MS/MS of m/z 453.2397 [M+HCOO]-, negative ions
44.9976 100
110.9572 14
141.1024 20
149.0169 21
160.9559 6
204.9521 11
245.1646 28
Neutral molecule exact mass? 408.2413
Formulas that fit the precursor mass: C17H34ClFN6O2 (-0.2 ppm), C16H34FN6O3P (+0.2 ppm), C25H32N2O3 (+0.5 ppm), C17H33F5N2O3 (+0.9 ppm), C21H36F3O2P (+2.4 ppm); 26 CHNOPSFCl formulas within 5 ppm
Elemental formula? C25H32N2O3
Instrument: Orbitrap ID-X
Energy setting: NCE 60
